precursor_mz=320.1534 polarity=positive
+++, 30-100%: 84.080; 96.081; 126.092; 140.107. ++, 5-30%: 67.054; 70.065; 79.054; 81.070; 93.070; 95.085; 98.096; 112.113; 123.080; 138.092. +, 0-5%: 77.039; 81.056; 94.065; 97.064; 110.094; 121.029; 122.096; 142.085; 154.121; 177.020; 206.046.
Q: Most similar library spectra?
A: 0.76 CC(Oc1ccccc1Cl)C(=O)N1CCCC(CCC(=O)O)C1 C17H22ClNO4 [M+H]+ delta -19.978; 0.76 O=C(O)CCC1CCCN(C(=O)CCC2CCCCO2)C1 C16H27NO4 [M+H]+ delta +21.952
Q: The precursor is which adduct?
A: [M+H]+
Q: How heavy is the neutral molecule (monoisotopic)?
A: 319.1453
Q: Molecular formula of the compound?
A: C14H25NO5S
Q: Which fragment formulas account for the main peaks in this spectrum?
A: 140.107 C8H14NO+; 126.092 C7H12NO+; 96.081 C6H10N+; 95.085 C7H11+; 84.080 C5H10N+; 81.070 C6H9+; 79.054 C6H7+; 70.065 C4H8N+
Q: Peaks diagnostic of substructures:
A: 84.080 = tetrahydropyridinium (piperidine type)
Q: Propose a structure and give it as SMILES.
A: CC(C)(C)S(=O)(=O)CC(=O)N1CCCC(CCC(=O)O)C1
Q: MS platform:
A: Bruker timsTOF Pro 2
Q: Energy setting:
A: 60 eV
Q: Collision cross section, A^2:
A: 169.0
